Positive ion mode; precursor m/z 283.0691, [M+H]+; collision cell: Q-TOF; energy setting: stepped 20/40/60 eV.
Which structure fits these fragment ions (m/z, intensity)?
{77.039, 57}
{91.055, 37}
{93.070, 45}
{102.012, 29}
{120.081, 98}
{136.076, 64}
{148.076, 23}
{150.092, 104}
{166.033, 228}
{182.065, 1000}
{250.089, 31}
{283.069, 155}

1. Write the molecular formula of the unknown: C11H14N4OS2
2. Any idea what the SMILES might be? COc1c(C)cnc(CSc2nnc(N)s2)c1C
3. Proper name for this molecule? 5-{[(4-methoxy-3,5-dimethylpyridin-2-yl)methyl]sulfanyl}-1,3,4-thiadiazol-2-amine
